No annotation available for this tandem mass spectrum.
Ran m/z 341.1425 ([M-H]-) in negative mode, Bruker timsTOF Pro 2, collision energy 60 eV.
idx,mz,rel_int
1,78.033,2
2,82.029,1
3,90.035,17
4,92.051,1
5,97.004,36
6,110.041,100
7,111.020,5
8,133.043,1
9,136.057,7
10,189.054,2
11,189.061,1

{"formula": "C18H19FN4O2", "name": "3-[1-(3-fluorophenyl)-2-oxopiperidin-3-yl]-1-[(pyridin-2-yl)methyl]urea", "smiles": "O=C(NCc1ccccn1)NC1CCCN(c2cccc(F)c2)C1=O"}
